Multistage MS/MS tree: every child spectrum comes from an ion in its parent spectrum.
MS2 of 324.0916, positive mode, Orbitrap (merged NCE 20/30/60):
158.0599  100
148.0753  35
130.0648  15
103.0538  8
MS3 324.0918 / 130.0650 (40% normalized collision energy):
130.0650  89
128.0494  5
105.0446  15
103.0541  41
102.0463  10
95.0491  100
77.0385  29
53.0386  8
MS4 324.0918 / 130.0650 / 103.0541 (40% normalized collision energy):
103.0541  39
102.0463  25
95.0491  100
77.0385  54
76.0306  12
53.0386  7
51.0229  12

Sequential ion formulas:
C16H14N5OS+, minus C7H6N4OS gives C9H8N+, minus CHN gives C8H7+
{"adduct": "[M+H]+", "formula": "C16H13N5OS", "smiles": "Cn1ccc2c(C(=O)Nc3cn[nH]c3-c3nccs3)cccc21"}
